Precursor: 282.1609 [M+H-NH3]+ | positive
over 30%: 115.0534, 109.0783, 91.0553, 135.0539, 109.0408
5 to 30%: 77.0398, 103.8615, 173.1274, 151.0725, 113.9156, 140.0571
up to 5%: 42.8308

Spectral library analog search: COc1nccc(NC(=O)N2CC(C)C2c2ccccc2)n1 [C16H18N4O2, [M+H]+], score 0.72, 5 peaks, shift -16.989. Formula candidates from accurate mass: C14H23FN4O2 (-1.1 ppm), C9H24ClFN8 (+1.8 ppm), C17H22N4O (+2.7 ppm), C13H27FO6 (+3.4 ppm); 16 CHNOPSFCl formulas within 10 ppm. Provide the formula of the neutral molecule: C17H22N4O. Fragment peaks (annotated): 135.0539 C7H7N2O+, 115.0534 C9H7+, 109.0408 C5H5N2O+, 91.0553 C7H7+, 77.0398 C6H5+. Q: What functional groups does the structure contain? amide, primary amine, benzene ring, pyrazole. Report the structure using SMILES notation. CC(C)c1nn(C)cc1C(=O)NC1Cc2ccccc2C1N. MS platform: Bruker timsTOF Pro 2. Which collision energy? 60 eV. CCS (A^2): 178.1.
